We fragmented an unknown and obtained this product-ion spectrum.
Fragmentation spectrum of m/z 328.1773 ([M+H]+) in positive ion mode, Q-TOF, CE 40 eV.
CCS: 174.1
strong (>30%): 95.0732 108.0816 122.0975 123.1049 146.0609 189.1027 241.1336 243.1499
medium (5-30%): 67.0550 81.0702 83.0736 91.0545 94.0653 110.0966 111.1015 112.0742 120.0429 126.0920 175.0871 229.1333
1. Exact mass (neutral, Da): 327.1695
2. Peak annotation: 243.1499 C15H19N2O+; 241.1336 C15H17N2O+; 123.1049 C8H13N+; 122.0975 C8H12N+; 95.0732 C6H9N+
3. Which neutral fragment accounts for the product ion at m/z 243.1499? C2H3N3O
4. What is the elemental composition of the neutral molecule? C17H21N5O2
5. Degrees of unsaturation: 10
6. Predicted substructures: alcohol; tertiary amine; nitrile; benzene ring; piperidine
7. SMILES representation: N#Cc1ccccc1OCCN1CCCC(O)(Cn2ccnn2)C1
